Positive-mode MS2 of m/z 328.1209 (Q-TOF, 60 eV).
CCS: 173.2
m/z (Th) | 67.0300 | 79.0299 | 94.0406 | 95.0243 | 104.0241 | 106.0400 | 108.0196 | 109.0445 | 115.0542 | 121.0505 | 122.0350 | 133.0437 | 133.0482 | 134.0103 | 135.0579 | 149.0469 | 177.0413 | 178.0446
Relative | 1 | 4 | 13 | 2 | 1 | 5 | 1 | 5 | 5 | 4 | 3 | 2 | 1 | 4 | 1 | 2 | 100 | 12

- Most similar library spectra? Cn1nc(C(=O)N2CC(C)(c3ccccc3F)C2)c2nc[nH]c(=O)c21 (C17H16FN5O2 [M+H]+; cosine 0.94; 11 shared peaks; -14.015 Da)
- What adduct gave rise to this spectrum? [M+H]+
- Enter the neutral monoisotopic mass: 327.1132
- Based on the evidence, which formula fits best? C16H14FN5O2
- Key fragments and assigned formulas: 177.0413 C7H5N4O2+; 121.0505 C5H5N4+; 115.0542 C9H7+; 109.0445 C7H6F+
- In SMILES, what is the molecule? C1C(c2ccccc2F)CN1C(=O)c1nn(C)c2c(=O)[nH]cnc12
- Compound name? 3-[3-(2-fluorophenyl)azetidine-1-carbonyl]-1-methyl-1H,6H,7H-pyrazolo[4,3-d]pyrimidin-7-one
